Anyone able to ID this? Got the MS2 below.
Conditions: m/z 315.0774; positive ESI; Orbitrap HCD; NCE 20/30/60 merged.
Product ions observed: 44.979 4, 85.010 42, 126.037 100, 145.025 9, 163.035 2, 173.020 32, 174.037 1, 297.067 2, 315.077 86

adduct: [M+H]+
fragments: 126.037 C6H8NS+
formula: C14H13F3N2OS
groups: amide; benzene ring; thiazole; trifluoromethyl
smiles: Cc1nc(CCNC(=O)c2ccc(C(F)(F)F)cc2)cs1
name: N-[2-(2-methyl-1,3-thiazol-4-yl)ethyl]-4-(trifluoromethyl)benzamide
